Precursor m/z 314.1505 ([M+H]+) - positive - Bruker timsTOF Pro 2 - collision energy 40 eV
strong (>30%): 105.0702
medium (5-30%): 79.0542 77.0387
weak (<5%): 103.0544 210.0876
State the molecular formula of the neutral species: C17H19N3O3. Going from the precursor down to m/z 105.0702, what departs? C9H11N3O3. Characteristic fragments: 77.0387 = phenyl. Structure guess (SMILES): COC(=O)N1CCc2nn(Cc3ccc(C)cc3)c(=O)cc2C1.
